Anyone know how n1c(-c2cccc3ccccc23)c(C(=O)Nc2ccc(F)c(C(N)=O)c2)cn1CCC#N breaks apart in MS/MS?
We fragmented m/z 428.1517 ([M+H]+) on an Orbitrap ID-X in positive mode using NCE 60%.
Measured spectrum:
strong (>30%): 221.071
medium (5-30%): 54.034 165.070 166.065 233.071
weak (<5%): 103.054 138.035 166.078 167.081 178.065 180.044 181.101 182.105 194.060 234.079 274.097
